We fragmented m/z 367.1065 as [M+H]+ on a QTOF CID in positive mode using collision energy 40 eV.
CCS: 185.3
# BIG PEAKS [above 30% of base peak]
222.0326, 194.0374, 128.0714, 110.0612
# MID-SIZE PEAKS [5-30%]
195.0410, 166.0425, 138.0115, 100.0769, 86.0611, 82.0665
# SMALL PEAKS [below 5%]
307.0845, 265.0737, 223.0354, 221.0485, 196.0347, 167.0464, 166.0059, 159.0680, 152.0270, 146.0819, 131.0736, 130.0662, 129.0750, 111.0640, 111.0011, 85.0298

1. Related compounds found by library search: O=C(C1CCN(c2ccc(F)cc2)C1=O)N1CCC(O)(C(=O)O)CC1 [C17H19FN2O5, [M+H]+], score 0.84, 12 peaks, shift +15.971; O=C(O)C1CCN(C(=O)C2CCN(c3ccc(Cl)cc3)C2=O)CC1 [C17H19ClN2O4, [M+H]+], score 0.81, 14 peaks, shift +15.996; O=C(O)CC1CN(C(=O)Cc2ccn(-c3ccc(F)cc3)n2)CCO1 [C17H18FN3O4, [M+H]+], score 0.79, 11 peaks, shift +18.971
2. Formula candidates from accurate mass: C17H19ClN2O5 (+2.7 ppm), C11H11F5N8O (+4.4 ppm), C12H19FN4O6S (-4.7 ppm); 135 CHNOPSFCl formulas within 10 ppm
3. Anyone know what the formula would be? C17H19ClN2O5
4. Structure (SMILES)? O=C(O)CC1CN(C(=O)C2CCN(c3ccc(Cl)cc3)C2=O)CCO1
